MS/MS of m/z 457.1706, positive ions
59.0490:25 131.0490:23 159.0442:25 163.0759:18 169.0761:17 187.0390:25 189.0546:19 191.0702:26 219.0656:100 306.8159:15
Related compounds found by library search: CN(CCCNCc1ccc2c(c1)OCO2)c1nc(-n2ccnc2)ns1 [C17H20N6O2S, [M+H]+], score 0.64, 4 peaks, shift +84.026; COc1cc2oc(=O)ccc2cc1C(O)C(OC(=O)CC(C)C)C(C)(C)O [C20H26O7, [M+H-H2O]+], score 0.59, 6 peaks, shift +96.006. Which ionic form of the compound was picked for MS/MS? [M+H]+. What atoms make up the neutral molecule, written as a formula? C21H28O11. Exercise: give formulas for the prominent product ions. 219.0656 C12H11O4+, 191.0702 C11H11O3+, 189.0546 C11H9O3+, 187.0390 C11H7O3+, 163.0759 C10H11O2+, 159.0442 C10H7O2+, 131.0490 C9H7O+, 59.0490 C3H7O+. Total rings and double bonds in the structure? 8. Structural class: Fatty Acyls / Fatty acyl glycosides. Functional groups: alcohol; methoxy; glycoside; benzene ring. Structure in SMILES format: c1cc(=O)oc2cc(OC)c(C(OC3OC(CO)C(O)C(O)C3O)C(O)C(C)(C)O)cc12. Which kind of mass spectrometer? Orbitrap ID-X. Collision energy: 60% (normalized).
